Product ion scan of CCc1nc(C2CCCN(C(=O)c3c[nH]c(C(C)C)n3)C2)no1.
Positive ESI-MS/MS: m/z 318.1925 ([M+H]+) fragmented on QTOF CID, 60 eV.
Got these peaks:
69.0451 : 6 (C3H5N2+); 81.0456 : 2 (C4H5N2+); 82.0654 : 9 (C5H8N+); 94.0530 : 17 (C5H6N2+); 97.0763 : 2 (C5H9N2+); 109.0768 : 39 (C6H9N2+); 122.0483 : 11; 126.1033 : 24 (C6H12N3+); 137.0718 : 100 (C7H9N2O+)
